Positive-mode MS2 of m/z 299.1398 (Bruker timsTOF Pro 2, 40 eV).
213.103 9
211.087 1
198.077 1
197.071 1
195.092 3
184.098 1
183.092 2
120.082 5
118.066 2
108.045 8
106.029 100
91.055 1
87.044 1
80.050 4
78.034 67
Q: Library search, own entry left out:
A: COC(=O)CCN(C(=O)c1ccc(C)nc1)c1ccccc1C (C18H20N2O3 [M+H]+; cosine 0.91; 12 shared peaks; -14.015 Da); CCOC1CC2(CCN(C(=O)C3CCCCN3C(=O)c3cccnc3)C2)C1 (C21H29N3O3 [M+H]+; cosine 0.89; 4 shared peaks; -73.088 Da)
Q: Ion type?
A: [M+H]+
Q: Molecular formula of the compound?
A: C17H18N2O3
Q: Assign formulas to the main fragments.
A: 213.103 C13H13N2O+, 120.082 C8H10N+, 108.045 C6H6NO+, 106.029 C6H4NO+, 78.034 C5H4N+
Q: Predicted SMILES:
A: COC(=O)CCN(C(=O)c1cccnc1)c1ccccc1C
